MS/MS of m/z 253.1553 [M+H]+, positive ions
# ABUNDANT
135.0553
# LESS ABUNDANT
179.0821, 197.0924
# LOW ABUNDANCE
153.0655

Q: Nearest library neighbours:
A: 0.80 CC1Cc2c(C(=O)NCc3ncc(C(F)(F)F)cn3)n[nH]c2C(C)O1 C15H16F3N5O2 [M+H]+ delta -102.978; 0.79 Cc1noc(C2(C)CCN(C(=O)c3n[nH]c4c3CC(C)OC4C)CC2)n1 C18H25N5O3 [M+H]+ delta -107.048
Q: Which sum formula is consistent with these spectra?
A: C13H20N2O3
Q: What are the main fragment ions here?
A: 197.0924 C9H13N2O3+; 179.0821 C9H11N2O2+; 135.0553 C7H7N2O+
Q: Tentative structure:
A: CC(C)(C)n1nc(C(=O)OCCO)cc1C1CC1
Q: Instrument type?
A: Bruker timsTOF Pro 2
Q: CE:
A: 20 eV
Q: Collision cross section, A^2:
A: 160.3
